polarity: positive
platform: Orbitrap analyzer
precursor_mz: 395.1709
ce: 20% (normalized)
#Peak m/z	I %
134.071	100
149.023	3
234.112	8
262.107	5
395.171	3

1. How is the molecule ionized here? [M+H]+
2. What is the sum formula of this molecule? C21H22N4O4
3. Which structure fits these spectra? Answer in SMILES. CCC(C)C(NC(=O)c1ccc2c(c1)OCO2)C(=O)Nc1nc2ccccc2[nH]1
4. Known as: N-(1H-1,3-BENZODIAZOL-2-YL)-2-[(2H-1,3-BENZODIOXOL-5-YL)FORMAMIDO]-3-METHYLPENTANAMIDE
